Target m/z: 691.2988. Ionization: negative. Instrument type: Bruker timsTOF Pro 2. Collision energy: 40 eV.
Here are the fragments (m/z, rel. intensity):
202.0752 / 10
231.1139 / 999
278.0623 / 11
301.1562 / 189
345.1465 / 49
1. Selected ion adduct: [2M-H]-
2. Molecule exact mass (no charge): 346.1529
3. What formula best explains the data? C18H22N2O5
4. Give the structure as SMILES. CCC1(c2ccc(NC(=O)C(C)(C)C(=O)O)cc2)CCC(=O)NC1=O
